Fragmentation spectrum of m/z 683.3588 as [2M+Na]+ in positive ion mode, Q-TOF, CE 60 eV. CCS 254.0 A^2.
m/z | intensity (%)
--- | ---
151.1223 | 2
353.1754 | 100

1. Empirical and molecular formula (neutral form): C18H23FN4O
2. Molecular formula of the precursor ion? C36H46F2N8NaO2+
3. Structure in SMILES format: CC(N)C1CCCN(C(=O)Cc2ccn(-c3ccc(F)cc3)n2)C1
